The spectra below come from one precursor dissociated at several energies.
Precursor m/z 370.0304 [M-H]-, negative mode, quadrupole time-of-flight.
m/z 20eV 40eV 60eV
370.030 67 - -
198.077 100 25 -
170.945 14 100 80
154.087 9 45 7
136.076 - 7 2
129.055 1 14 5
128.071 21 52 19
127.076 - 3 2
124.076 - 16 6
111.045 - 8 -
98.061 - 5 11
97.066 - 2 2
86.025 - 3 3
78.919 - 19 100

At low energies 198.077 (C9H12NO4-) dominates the spectrum; 78.919 (Br-) does so at high energies.
Q: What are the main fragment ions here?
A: 198.077 C9H12NO4-; 170.945 C6H4BrO-; 154.087 C8H12NO2-; 128.071 C6H10NO2-; 124.076 C7H10NO-; 98.061 C5H8NO-; 78.919 Br-
Q: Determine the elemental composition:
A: C15H18BrNO5
Q: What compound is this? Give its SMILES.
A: O=C(NCC(Oc1ccc(Br)cc1)C(=O)O)C1CCOCC1
Q: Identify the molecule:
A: 2-(4-bromophenoxy)-3-[(oxan-4-yl)formamido]propanoic acid
